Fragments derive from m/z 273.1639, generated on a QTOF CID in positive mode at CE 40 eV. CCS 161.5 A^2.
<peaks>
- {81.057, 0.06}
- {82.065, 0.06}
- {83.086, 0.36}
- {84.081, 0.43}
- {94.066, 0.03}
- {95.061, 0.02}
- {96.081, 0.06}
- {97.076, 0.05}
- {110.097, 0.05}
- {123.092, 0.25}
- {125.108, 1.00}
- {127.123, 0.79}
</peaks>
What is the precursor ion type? [M+H]+
Candidate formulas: C13H21F5 (+1.0 ppm), C13H24N2O2S (+2.8 ppm), C10H23ClF2N4 (-4.8 ppm); 11 CHNOPSFCl formulas within 10 ppm
Identify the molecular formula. C13H24N2O2S
Annotated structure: O=S(=O)(C1CCCCC1)N1CCN2CCCC2C1
